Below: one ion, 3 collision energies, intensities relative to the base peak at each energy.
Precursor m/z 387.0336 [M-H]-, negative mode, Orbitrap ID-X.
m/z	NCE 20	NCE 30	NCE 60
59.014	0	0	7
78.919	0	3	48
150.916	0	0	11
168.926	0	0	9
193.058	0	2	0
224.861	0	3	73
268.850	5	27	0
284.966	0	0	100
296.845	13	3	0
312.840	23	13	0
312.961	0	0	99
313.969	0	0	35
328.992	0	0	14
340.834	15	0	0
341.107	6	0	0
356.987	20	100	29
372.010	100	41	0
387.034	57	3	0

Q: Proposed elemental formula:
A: C18H17BrN2O3
Q: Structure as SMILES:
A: COc1cc(Nc2ccnc3ccc(Br)cc23)cc(OC)c1OC
Q: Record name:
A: SGC-GAK-1
